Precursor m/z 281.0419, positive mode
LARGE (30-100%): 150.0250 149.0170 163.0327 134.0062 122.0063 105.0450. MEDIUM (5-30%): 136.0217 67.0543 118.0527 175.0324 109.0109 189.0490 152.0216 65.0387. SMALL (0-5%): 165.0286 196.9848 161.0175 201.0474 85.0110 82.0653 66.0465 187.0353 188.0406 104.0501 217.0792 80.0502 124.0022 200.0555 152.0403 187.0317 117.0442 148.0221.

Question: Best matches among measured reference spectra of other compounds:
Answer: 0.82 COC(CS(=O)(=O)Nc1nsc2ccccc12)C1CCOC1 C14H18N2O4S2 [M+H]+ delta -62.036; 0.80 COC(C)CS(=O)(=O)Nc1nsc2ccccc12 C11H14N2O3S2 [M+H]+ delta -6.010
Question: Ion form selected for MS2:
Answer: [M+H-CH3OH]+
Question: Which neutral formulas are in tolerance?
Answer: C10H17FN2O4S2 (-1.7 ppm), C13H16N2O3S2 (+1.9 ppm), C8H16F3O7P (+7.3 ppm), C17H12O6 (-8.2 ppm); 74 CHNOPSFCl formulas within 10 ppm
Question: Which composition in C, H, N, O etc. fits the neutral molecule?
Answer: C13H16N2O3S2
Question: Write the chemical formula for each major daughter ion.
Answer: 150.0250 C7H6N2S+, 149.0170 C7H5N2S+, 136.0217 C7H6NS+, 134.0062 C7H4NS+, 67.0543 C5H7+
Question: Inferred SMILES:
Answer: COC(CS(=O)(=O)Nc1nsc2ccccc12)C1CC1
Question: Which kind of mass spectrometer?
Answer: Bruker timsTOF Pro 2
Question: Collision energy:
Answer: 40 eV
Question: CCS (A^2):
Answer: 156.0
